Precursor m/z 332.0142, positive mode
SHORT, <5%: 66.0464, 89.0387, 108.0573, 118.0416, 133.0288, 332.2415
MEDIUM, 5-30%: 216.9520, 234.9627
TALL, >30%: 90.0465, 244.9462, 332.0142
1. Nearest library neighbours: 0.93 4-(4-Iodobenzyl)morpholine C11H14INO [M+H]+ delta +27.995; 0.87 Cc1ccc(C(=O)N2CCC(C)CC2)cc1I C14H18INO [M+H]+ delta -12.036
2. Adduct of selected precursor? [M+H]+
3. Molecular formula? C12H14INO2
4. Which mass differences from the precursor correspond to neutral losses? C4H9NO (morpholine) to 244.9462
5. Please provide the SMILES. Cc1ccc(C(=O)N2CCOCC2)cc1I
6. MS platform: Orbitrap ID-X
7. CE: merged NCE 20/30/60
